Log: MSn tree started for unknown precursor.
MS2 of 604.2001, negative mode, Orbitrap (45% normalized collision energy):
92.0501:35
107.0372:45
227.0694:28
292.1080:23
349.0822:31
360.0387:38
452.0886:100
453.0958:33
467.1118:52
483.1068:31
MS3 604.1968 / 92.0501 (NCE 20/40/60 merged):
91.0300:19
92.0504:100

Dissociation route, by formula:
C32H26F4N5O3-, minus C26H20F4N4O3 gives C6H6N-
How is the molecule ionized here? [M-H]-. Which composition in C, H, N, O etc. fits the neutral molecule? C32H27F4N5O3. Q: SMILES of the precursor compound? CCOc1ccc(-n2c(C(C)N(Cc3cccnc3)C(=O)Cc3ccc(F)c(C(F)(F)F)c3)nc3ncccc3c2=O)cc1.
